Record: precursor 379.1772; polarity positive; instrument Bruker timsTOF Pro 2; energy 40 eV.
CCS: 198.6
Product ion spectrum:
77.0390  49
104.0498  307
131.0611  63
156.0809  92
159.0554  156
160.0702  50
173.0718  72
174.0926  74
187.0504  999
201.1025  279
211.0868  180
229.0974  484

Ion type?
[M+H]+
From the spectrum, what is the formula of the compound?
C21H22N4O3
Canonical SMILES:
CCCOc1cn(-c2ccccc2)nc1C(=O)N1CC(C)Oc2ncccc21
